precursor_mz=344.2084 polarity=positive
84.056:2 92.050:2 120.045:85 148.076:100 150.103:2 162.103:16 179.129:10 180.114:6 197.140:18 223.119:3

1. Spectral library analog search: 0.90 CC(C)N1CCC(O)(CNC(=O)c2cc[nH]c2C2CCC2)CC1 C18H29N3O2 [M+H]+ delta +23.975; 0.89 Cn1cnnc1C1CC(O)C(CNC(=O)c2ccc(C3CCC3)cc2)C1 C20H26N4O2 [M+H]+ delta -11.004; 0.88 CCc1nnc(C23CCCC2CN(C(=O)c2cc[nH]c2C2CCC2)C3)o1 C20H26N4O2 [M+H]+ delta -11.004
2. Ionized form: [M+H]+
3. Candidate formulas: C10H27ClFN9O (0.0 ppm), C18H25N5O2 (+0.9 ppm), C15H29ClF3N3 (+2.7 ppm), C12H30ClN5O4 (+7.3 ppm); 28 CHNOPSFCl formulas within 10 ppm
4. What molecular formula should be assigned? C18H25N5O2
5. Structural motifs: amide, alcohol
6. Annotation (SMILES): Cn1cnnc1C1CC(O)C(CNC(=O)c2cc[nH]c2C2CCC2)C1
7. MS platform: Bruker timsTOF Pro 2
8. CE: 40 eV
9. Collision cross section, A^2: 184.6
